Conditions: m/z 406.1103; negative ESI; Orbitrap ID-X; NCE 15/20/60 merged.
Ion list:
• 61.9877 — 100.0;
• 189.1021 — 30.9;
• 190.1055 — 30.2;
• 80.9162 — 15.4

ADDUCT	[M+Cl]-
CANDIDATE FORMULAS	C18H21N5O2S (-1.9 ppm), C15H27F2NO3S2 (+2.3 ppm), C13H24F2N3O5P (-3.4 ppm); 39 CHNOPSFCl formulas within 5 ppm
FORMULA	C18H21N5O2S
SMILES	CCOc1nccn2c(CNC(=O)C3(c4cccs4)CCCC3)nnc12
